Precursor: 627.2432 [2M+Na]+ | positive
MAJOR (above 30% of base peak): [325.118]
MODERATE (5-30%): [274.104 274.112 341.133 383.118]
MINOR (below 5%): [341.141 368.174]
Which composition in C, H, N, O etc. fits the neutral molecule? C16H18N2O4. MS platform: Bruker timsTOF Pro 2. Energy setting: 20 eV. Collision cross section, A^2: 243.6.
